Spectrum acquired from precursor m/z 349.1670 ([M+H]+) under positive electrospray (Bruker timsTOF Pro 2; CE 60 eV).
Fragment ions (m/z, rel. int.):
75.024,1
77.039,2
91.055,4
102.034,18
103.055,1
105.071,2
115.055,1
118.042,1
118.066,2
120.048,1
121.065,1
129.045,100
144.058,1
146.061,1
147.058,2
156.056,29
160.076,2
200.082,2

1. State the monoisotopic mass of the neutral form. 348.1586
2. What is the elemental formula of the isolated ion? C20H21N4O2+
3. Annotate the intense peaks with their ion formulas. 156.056 C9H6N3+, 129.045 C8H5N2+, 102.034 C7H4N+, 91.055 C7H7+
4. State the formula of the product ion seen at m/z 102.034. C7H4N+
5. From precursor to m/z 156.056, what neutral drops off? C11H15NO2
6. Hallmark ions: 91.055 = benzyl/tropylium
7. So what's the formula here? C20H20N4O2
8. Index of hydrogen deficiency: 13
9. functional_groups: amide, methoxy, secondary amine, benzene ring, piperazine
10. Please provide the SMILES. COc1ccccc1C1CN(C(=O)c2cnc3ccccc3n2)CCN1
